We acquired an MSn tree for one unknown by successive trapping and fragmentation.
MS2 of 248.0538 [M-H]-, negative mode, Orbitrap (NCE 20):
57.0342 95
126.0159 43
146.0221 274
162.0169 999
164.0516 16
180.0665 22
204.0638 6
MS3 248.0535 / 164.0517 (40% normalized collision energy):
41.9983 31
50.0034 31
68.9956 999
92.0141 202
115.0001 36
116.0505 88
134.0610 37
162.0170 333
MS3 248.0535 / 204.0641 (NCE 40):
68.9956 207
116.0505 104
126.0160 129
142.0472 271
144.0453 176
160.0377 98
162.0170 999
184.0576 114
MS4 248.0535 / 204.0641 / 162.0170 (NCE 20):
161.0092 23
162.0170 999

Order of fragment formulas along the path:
C10H9F3NO3-, minus CH2F2O2 gives C9H7FNO-
C10H9F3NO3-, minus CO2 gives C9H9F3NO-, minus C3H6 gives C6H3F3NO-
formula	C10H10F3NO3
smiles	C(F)(F)(F)c1ccc(C(=O)O)c(OC(C)C)n1
